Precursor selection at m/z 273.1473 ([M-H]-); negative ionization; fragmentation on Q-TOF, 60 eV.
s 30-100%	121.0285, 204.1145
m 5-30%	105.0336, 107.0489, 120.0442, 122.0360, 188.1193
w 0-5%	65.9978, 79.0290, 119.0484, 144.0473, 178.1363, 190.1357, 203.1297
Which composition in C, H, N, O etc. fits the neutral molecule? C13H18N6O. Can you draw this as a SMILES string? O=C(Nc1cc(CC2CCCCC2)n[nH]1)c1c[nH]nn1.
